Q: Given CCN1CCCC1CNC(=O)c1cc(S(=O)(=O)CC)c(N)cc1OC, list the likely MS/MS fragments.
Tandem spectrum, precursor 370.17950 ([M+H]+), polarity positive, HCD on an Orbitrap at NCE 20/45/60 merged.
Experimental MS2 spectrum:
strong (>30%): 242.04801 [C10H12NO4S+] 370.17906 [C17H28N3O4S+] 196.00627 [C8H6NO3S+]
medium (5-30%): 112.11196 [C7H14N+] 214.01686 [C8H8NO4S+] 149.04719 [C8H7NO2+] 84.08066 [C5H10N+] 168.01143 [C7H6NO2S+]
